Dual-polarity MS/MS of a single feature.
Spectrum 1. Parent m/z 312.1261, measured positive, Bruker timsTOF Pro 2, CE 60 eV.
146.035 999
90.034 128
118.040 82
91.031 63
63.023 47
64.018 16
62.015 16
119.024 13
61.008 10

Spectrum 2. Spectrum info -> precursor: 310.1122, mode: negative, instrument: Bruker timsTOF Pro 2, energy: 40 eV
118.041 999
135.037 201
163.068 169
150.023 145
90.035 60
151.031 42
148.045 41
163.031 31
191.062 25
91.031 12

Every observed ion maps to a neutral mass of 311.1188 from 312.1261 as [M+H]+; 311.1195 from 310.1122 as [M-H]-.
1. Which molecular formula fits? C16H14FN5O
2. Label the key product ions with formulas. from the [M+H]+ precursor, 146.035 C7H4N3O+; 118.040 C6H4N3+; 90.034 C6H4N+
3. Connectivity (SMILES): c1(NC(=O)c2cnn3ncccc23)ccc(F)cc1NC1CC1
